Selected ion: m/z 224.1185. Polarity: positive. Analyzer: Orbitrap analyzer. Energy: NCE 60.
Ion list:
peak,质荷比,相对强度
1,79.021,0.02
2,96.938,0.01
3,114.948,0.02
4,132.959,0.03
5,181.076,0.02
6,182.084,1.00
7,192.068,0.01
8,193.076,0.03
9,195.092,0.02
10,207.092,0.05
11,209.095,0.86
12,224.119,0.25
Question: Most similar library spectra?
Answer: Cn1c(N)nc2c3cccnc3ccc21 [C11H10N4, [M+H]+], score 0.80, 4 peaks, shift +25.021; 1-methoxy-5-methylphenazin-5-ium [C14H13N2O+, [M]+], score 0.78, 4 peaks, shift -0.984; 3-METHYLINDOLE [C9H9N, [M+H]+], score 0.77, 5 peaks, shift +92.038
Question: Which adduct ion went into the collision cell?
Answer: [M]+
Question: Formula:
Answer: C14H14N3+
Question: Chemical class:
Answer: Benzoquinolines
Question: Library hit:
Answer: 3,6-Diamino-10-methylacridinium
Question: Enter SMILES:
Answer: c1(N)ccc2cc3ccc(N)cc3[n+](C)c2c1
